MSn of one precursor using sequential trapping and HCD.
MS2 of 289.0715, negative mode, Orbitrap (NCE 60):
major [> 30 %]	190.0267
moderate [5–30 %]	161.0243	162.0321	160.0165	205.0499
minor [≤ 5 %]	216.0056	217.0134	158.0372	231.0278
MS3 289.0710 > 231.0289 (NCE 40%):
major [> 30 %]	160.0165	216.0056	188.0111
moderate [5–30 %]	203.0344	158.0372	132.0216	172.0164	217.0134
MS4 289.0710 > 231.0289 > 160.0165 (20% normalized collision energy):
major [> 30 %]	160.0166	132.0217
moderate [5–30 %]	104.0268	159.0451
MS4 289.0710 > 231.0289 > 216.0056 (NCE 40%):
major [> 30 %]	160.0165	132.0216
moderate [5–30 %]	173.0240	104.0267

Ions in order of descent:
C15H13O6- -(C3H6O)-> C12H7O5- -(C3H3O2)-> C9H4O3-
C15H13O6- -(C3H6O)-> C12H7O5- -(CH3)-> C11H4O5-
adduct	[M-H]-
formula	C15H14O6
class	Naphthopyranones
smiles	COc1cc(O)cc2cc3c(c(O)c12)C(=O)CC(C)(O)O3
name	O8-Demethylfonsecin B
